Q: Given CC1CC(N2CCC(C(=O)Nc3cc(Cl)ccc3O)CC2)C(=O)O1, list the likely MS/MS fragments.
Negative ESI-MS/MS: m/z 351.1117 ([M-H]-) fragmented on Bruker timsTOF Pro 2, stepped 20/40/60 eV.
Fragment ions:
High	142.0067 / 351.1120
Mid	106.0298 / 235.0648 / 265.0750
Low	140.9982 / 154.0065 / 279.0907 / 307.1214
CCS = 184.0
